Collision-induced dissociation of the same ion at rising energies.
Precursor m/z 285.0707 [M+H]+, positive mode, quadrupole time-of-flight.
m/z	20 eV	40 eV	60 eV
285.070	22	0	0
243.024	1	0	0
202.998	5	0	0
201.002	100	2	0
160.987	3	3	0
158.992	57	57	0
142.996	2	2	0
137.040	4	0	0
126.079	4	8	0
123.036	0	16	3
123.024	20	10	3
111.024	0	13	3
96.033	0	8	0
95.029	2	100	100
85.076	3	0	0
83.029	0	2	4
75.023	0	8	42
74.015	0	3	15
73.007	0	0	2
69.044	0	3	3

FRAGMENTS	158.992 C6H4FO2S+; 95.029 C6H4F+; 75.023 C6H3+; 74.015 C6H2+
FORMULA	C12H13FN2O3S
SMILES	CC(C)c1noc(CS(=O)(=O)c2ccccc2F)n1
